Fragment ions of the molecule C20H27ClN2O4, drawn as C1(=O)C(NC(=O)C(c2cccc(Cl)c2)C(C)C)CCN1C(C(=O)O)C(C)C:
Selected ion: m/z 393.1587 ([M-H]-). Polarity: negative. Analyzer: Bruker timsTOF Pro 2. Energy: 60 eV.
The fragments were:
82.030	84	C4H4NO-
84.046	180	C4H6NO-
98.025	53	C4H4NO2-
124.076	99	C7H10NO-
125.073	371	C6H9N2O-
127.088	88	C6H11N2O-
142.054	109
152.070	112	C8H10NO2-
153.065	34	C7H9N2O2-
167.062	999	C10H12Cl-
174.092	92	C11H12NO-
225.061	117
CCS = 195.6
